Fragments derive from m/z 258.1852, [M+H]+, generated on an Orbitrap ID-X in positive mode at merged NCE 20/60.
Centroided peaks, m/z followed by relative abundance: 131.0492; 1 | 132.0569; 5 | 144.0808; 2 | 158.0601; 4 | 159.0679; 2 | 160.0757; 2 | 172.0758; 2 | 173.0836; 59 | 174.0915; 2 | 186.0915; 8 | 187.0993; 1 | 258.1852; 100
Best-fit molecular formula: C17H23NO
Molecular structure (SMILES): CCCCCCCc1cc(=O)c2ccccc2n1C
Compound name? Schinifoline
Best-documented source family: Rutaceae
